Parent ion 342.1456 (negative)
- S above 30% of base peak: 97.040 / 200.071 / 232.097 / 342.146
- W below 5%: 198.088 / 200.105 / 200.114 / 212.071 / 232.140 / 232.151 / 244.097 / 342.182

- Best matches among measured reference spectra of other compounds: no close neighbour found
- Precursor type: [M-H]-
- Formulas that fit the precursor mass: C18H21N3O4 (-1.0 ppm), C18H27ClFNS (-2.3 ppm), C11H21N9O2S (-3.0 ppm), C11H18FN9O3 (+3.5 ppm); 26 CHNOPSFCl formulas within 5 ppm
- State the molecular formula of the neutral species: C18H21N3O4
- Enter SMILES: COC(=O)C(Cc1c[nH]n(C)c1=O)NC(=O)C1Cc2ccccc2C1
- MS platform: Orbitrap ID-X
- Energy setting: 20% (normalized)
